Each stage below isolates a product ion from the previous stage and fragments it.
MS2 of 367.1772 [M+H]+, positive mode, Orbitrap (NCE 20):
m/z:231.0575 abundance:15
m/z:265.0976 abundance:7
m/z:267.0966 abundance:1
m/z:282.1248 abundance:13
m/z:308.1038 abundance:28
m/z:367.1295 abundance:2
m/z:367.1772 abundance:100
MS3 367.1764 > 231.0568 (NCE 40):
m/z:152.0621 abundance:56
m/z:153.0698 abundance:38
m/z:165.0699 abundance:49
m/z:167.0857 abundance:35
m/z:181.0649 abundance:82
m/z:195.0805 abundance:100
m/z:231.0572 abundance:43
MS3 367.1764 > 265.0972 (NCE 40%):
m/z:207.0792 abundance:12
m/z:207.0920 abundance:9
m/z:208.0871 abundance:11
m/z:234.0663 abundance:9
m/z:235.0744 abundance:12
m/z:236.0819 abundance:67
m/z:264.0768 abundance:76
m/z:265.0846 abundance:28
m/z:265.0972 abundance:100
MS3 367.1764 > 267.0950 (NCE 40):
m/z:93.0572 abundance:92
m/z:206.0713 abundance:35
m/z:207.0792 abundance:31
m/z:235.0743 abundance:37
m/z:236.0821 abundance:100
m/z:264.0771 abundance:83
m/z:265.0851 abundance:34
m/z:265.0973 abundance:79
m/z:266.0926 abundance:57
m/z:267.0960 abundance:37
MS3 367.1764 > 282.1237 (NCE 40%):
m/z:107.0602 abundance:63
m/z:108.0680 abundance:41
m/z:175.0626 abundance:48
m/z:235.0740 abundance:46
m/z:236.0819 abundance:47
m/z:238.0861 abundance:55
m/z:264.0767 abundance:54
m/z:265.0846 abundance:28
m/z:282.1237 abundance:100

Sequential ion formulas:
C20H23N4O3+ -(C5H16N2O2)-> C15H7N2O+
C20H23N4O3+ -(C4H10N2O)-> C16H13N2O2+
C20H23N4O3+ -(C4H7NO)-> C16H16N3O2+
formula: C20H22N4O3
smiles: CCCNC(=O)N1N=C(c2ccc(N)cc2)c2cc3c(cc2C1C)OCO3
